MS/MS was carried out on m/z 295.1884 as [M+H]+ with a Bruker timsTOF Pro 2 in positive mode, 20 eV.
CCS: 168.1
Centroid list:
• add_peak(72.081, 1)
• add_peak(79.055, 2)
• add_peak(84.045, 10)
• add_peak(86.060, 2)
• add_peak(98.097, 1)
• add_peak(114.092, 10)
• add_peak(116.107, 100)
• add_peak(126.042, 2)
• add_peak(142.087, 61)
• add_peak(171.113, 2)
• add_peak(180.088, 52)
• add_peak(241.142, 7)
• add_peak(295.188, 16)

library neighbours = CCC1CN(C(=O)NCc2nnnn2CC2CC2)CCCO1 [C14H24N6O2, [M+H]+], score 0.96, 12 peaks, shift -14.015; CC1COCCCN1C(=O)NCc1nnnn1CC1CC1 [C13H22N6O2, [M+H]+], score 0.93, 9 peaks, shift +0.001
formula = C13H22N6O2
groups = urea
smiles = CC1CN(C(=O)NCc2nnnn2CC2CC2)CCCO1
